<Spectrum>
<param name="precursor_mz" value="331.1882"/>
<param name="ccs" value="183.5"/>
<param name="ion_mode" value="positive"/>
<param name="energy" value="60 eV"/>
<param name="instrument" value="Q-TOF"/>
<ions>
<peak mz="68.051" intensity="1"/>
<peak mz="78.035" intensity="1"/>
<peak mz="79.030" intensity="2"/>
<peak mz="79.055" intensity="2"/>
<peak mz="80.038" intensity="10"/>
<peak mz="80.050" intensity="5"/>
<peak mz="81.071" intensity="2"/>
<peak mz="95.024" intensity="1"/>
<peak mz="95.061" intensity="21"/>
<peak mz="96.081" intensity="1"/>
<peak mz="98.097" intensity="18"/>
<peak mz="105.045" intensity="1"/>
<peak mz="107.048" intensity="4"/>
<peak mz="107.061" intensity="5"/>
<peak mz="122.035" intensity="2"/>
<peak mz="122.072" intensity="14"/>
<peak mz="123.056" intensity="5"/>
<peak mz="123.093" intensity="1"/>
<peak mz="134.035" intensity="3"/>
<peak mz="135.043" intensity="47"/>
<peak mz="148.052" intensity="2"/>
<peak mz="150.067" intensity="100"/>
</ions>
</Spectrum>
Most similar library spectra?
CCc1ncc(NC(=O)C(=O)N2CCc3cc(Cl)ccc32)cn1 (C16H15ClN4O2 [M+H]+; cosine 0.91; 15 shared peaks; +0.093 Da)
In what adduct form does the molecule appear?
[M+H]+
Composition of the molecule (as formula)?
C16H22N6O2
Determine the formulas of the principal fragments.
150.067 C7H8N3O+, 98.097 C6H12N+, 95.061 C5H7N2+
Determine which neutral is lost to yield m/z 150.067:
C9H15N3O
Structure, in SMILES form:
CCc1ncc(NC(=O)N2CCCCCC2c2noc(C)n2)cn1
What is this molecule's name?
N-(2-ethylpyrimidin-5-yl)-2-(5-methyl-1,2,4-oxadiazol-3-yl)azepane-1-carboxamide
